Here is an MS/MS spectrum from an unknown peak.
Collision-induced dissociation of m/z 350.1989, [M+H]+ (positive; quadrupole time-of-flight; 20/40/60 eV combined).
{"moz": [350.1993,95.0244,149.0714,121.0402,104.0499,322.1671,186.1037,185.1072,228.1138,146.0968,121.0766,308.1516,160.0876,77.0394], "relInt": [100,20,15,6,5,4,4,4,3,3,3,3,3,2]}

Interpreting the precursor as [M+H]+ gives M = 350.1989 - 1.0073, i.e. 349.1916 Da.
The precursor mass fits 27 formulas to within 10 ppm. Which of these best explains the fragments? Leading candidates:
C17H24FN5O2 +0.6 ppm, 93%
C18H28N3O2P -0.8 ppm, 91%
C20H23N5O +3.9 ppm, 97%
Taking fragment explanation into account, C20H23N5O ranks highest (+3.9 ppm; RDBE 12).
Given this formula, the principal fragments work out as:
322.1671 C18H20N5O+, loss of ethylene (C2H4)
149.0714 C8H9N2O+, loss of C12H15N3
121.0402 C6H5N2O+, loss of C14H19N3
104.0499 C7H6N+, loss of C13H18N4O
95.0244 C4H3N2O+, loss of C16H21N3
Which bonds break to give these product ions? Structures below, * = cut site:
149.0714 *C(=O)c1ccnn1C1CCC1
95.0244 *C(=O)c1ccnn1*
Everything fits c1(C(=O)Nc2cnn(-c3ccccc3)c2C(C)C)ccnn1C1CCC1, a C20H23N5O molecule.
